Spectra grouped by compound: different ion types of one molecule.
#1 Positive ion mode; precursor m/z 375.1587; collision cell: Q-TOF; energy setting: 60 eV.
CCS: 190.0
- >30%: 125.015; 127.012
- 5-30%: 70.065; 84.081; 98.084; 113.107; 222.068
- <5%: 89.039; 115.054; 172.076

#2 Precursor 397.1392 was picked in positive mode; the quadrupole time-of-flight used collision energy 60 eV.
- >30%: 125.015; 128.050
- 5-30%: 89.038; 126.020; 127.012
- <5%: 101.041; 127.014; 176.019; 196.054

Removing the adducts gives 374.1514 from 375.1587 as [M+H]+; 374.1500 from 397.1392 as [M+Na]+.
formula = C19H23ClN4O2
fragments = from the [M+H]+ precursor, 125.015 C7H6Cl+, 113.107 C6H13N2+, 98.084 C5H10N2+, 84.081 C5H10N+, 70.065 C4H8N+
smiles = CC(c1nc(C2CC2)no1)N1CCN(C(=O)Cc2ccccc2Cl)CC1
